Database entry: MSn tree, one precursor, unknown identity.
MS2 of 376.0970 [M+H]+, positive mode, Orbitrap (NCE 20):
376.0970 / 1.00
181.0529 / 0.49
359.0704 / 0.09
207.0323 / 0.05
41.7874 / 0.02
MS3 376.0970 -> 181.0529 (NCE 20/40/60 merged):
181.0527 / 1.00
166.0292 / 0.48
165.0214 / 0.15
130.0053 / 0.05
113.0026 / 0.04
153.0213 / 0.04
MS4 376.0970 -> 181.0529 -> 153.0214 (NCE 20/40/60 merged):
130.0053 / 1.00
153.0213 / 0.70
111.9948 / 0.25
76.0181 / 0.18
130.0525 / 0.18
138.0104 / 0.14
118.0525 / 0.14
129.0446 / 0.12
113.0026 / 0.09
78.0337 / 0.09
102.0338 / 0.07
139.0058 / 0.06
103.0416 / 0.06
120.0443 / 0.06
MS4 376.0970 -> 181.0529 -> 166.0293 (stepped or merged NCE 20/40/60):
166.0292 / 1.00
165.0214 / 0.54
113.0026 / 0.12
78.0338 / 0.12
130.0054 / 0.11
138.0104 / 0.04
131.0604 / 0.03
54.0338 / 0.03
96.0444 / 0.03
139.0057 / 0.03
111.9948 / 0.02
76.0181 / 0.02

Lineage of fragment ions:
C17H16ClFN5O2+ -(C8H6FN3O2)-> C9H10ClN2+ -(C2H4)-> C7H6ClN2+
C17H16ClFN5O2+ -(C8H6FN3O2)-> C9H10ClN2+ -(CH3)-> C8H7ClN2+
- what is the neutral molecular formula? C17H15ClFN5O2
- Inferred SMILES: N(C(N)=O)c1cc(NC(=O)c2c(CC)nc3ccc(Cl)cn23)ccc1F
